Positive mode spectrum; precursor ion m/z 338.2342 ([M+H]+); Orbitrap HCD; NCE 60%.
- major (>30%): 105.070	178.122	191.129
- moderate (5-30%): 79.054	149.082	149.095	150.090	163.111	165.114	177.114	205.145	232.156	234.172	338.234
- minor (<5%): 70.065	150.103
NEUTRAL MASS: 337.2266
PRECURSOR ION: C20H28N5+
FRAGMENTS: 234.172 C12H20N5+; 191.129 C10H15N4+; 178.122 C9H14N4+; 177.114 C9H13N4+; 105.070 C8H9+
FORMULA: C20H27N5
RDBE: 10
GROUPS: tertiary amine; aniline nitrogen; benzene ring; piperazine; pyrrolidine; pyrimidine
SMILES: CC(c1ccccc1)N1CCN(c2cc(N3CCCC3)ncn2)CC1
